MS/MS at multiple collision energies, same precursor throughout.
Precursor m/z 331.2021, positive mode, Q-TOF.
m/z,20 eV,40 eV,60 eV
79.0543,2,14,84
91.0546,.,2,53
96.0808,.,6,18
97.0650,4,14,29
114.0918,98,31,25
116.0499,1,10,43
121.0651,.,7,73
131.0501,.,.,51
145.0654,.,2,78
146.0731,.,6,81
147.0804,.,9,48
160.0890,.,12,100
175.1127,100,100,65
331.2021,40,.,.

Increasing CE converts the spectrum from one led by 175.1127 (C12H15O+) to one led by 160.0890 (C11H12O+).
{"adduct": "[M+H]+", "fragments": "175.1127 C12H15O+; 160.0890 C11H12O+; 147.0804 C10H11O+; 146.0731 C10H10O+; 145.0654 C10H9O+; 131.0501 C9H7O+; 121.0651 C8H9O+; 114.0918 C6H12NO+", "formula": "C19H26N2O3", "smiles": "COc1ccc2c(c1)CCCC2CNC(=O)NC1CC2CCC1O2", "name": "1-[(6-methoxy-1,2,3,4-tetrahydronaphthalen-1-yl)methyl]-3-{7-oxabicyclo[2.2.1]heptan-2-yl}urea"}
